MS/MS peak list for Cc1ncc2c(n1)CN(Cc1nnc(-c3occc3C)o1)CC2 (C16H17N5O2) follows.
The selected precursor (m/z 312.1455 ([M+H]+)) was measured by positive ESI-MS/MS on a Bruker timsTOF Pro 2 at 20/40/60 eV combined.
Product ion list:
80.0497:33 94.0657:36 107.0606:47[C6H7N2+] 121.0765:81[C7H9N2+] 122.0841:52[C7H10N2+] 133.0764:148[C8H9N2+] 134.0743:182 135.0913:34[C8H11N2+] 147.0797:38 148.0874:306[C8H10N3+] 149.0952:999 162.1031:691[C9H12N3+] 165.0661:30[C8H9N2O2+] 312.1457:46[C16H18N5O2+]
CCS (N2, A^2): 174.0
